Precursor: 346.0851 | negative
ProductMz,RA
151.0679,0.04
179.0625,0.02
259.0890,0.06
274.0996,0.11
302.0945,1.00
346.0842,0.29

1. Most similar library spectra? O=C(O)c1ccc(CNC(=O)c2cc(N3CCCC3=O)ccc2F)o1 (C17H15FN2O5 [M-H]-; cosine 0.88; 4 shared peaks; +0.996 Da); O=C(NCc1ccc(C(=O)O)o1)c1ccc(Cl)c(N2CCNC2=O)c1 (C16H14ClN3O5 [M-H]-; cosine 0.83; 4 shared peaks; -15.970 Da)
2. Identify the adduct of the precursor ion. [M-H]-
3. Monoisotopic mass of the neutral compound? 347.0917
4. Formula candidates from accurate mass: C17H18NO5P (+0.3 ppm), C16H14FN3O5 (+1.8 ppm), C13H21ClF3NO2S (-2.8 ppm), C11H12F3N7O3 (-8.6 ppm); 90 CHNOPSFCl formulas within 10 ppm
5. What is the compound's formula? C16H14FN3O5
6. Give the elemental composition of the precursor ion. C16H13FN3O5-
7. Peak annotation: 302.0945 C15H13FN3O3-; 274.0996 C14H13FN3O2-; 259.0890 C14H12FN2O2-; 151.0679 C8H8FN2-
8. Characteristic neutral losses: CO2 (carbon dioxide) to 302.0945
9. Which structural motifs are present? carboxylic acid; amide; urea; benzene ring; furan; aryl fluoride
10. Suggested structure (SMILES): O=C(O)c1ccc(CNC(=O)c2cc(N3CCNC3=O)ccc2F)o1
11. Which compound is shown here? 5-({[2-fluoro-5-(2-oxoimidazolidin-1-yl)phenyl]formamido}methyl)furan-2-carboxylic acid
12. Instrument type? Bruker timsTOF Pro 2
13. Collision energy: stepped 20/40/60 eV
14. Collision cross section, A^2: 177.2
